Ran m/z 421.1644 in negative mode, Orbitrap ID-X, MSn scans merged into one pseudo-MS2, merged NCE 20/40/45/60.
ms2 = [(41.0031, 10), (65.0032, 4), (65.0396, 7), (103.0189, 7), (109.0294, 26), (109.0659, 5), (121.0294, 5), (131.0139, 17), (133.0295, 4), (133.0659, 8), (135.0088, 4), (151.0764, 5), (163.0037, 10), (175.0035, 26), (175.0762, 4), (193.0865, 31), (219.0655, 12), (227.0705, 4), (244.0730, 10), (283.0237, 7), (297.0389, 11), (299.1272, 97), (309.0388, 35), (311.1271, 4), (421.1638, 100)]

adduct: [M-H]-
formula: C25H26O6
smiles: CC(C)=CCc1c(-c2ccc(O)cc2O)oc2c(CC=C(C)C)c(O)cc(O)c2c1=O
name: Mulberrin
reported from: Morus alba, Artocarpus heterophyllus, Morus mongolica and 7 more
